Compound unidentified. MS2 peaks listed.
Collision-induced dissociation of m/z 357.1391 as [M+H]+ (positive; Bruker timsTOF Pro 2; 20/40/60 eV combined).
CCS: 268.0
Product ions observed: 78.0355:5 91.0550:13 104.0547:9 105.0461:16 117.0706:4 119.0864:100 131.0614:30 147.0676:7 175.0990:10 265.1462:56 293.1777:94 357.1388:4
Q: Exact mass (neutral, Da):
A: 356.1307
Q: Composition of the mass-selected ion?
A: C18H21N4O2S+
Q: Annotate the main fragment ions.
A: 175.0990 C9H11N4+; 147.0676 C7H7N4+; 119.0864 C9H11+; 117.0706 C9H9+; 91.0550 C7H7+; 78.0355 C5H4N+
Q: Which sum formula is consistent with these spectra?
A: C18H20N4O2S
Q: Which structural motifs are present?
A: sulfone, benzene ring, pyridine
Q: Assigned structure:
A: CCn1c(-c2ccccn2)nnc1S(=O)(=O)Cc1ccc(C)c(C)c1
